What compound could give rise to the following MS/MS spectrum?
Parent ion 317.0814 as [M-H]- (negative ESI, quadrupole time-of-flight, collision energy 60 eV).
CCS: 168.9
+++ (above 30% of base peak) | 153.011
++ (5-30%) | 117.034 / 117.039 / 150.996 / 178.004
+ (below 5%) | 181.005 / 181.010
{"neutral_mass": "318.0884", "formula": "C15H15ClN4O2", "smiles": "O=C(NCc1nnc2n1CCC2)C1Cc2cc(Cl)ccc2O1"}
